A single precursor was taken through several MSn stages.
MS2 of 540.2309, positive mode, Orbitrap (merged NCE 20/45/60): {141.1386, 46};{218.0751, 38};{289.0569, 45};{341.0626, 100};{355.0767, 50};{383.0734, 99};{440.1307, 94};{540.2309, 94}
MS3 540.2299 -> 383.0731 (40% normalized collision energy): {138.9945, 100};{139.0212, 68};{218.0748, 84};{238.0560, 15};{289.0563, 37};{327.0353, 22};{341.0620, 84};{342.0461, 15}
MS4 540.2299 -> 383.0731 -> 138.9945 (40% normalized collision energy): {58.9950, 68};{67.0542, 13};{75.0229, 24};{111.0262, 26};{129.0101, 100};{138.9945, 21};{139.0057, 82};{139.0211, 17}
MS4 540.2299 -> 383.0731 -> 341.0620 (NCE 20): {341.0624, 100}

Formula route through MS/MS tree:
C27H35ClN7OS+ -(C8H19N3)-> C19H16ClN4OS+ -(C2H2O)-> C17H14ClN4S+
1. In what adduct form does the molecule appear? [M+H]+
2. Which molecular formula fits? C27H34ClN7OS
3. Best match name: JQ-35, (S)-
4. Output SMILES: Cc1sc2c(c1C)C(c1ccc(Cl)cc1)=NC(CC(=O)NCCCN1CCN(C)CC1)c1nnc(C)n1-2
